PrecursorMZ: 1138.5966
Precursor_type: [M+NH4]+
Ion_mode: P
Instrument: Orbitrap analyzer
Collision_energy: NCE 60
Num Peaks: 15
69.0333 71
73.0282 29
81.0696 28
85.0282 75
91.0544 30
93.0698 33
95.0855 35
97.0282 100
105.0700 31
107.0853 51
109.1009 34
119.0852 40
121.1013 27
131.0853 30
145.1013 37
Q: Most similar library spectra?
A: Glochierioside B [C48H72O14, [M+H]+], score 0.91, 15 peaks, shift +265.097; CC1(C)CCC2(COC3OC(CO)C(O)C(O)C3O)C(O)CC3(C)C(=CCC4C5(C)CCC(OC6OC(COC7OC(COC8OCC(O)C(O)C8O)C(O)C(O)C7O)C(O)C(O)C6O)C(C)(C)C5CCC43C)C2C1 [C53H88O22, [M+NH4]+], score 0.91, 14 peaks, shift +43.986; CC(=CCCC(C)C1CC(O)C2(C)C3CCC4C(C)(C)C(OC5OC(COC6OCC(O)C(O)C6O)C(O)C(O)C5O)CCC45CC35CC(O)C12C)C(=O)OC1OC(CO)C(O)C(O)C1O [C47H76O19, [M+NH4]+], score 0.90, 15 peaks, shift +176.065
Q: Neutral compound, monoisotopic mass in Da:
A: 1120.5666
Q: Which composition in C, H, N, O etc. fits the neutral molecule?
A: C54H88O24
Q: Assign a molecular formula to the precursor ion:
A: C54H92NO24+
Q: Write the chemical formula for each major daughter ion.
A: 109.1009 C8H13+; 107.0853 C8H11+; 105.0700 C8H9+; 97.0282 C5H5O2+; 95.0855 C7H11+; 93.0698 C7H9+; 85.0282 C4H5O2+; 69.0333 C4H5O+
Q: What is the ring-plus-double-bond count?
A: 11
Q: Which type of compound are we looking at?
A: Prenol lipids / Triterpenoids
Q: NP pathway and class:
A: Terpenoids > Triterpenoids
Q: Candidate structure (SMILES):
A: CC(=O)OC1CC(C)(C)CC2C13C(O)CC1(C)C4(C)CCC5C(C)(C)C(OC6OCC(OC7OC(CO)C(O)C(O)C7OC7OCC(O)C(O)C7O)C(O)C6OC6OC(CO)C(O)C(O)C6O)CCC5(C)C4CCC21OC3O
